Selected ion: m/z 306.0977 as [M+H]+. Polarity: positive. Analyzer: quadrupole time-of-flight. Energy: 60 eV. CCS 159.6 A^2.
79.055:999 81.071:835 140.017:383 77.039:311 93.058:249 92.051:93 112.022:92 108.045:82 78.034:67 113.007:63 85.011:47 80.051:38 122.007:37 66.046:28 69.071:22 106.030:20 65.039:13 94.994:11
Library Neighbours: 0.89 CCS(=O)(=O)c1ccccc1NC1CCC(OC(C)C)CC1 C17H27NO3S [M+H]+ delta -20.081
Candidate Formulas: C8H21ClN3O5P (-1.0 ppm), C9H21Cl2N3O4 (-1.6 ppm), C13H17F2NO3S (+2.3 ppm); 46 CHNOPSFCl formulas within 10 ppm
Formula: C13H17F2NO3S
Fragments: 112.022 C5H6NS+, 81.071 C6H9+
Groups: sulfone; aniline nitrogen; benzene ring
Smiles: O=S(=O)(c1ccccc1NC1CCCOCC1)C(F)F
